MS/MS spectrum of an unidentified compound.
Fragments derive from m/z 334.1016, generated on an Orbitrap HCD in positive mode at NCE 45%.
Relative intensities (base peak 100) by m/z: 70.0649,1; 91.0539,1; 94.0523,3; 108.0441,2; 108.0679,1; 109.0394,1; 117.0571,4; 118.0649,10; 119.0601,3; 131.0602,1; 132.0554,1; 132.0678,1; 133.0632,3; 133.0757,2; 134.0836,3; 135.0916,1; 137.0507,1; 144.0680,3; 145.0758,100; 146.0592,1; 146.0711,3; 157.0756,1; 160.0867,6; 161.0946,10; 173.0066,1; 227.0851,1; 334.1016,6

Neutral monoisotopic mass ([M+H]+): 334.1016 - 1.0073 = 333.0943 Da
Accurate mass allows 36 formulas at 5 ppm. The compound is C16H16FN3O2S (-1.2 ppm, 10 rings plus double bonds).
Explained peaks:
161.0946 C9H11N3+, loss of C7H6FO2S
160.0867 C9H10N3+, loss of C7H7FO2S
146.0711 C8H8N3+, loss of C8H9FO2S
145.0758 C9H9N2+, loss of C7H8FNO2S
144.0680 C9H8N2+, loss of C7H9FNO2S
134.0836 C8H10N2+, loss of C8H7FNO2S
118.0649 C8H8N+, loss of C8H9FN2O2S
117.0571 C8H7N+, loss of C8H10FN2O2S
94.0523 C5H6N2+, loss of C11H11FNO2S
Here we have (5R,8S)-10-((4-fluoro-3-methylphenyl)sulfonyl)-6,7,8,9-tetrahydro-5H-5,8-epiminocyclohepta[d]pyrimidine, C16H16FN3O2S, whose SMILES is Cc1cc(S(=O)(=O)N2C3CCC2c2cncnc2C3)ccc1F.
